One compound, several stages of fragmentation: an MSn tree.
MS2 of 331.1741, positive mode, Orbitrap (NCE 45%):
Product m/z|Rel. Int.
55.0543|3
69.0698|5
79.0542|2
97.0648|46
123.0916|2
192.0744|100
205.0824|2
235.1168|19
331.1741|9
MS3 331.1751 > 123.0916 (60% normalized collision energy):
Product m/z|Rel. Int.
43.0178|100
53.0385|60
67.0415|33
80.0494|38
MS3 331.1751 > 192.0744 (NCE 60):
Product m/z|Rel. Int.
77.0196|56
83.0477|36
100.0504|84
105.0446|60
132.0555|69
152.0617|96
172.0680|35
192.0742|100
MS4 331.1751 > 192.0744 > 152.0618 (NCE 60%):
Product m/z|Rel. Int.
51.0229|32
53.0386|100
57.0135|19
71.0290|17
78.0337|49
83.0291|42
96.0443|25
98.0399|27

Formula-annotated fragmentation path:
C15H22F3N4O+ -(C8H13NO)-> C7H9F3N3+ -(F2H2)-> C7H7FN3+
ADDUCT	[M+H]+
FORMULA	C15H21F3N4O
SMILES	CN(Cc1nnc2n1CC(C(F)(F)F)CC2)C(=O)C1CC1(C)C
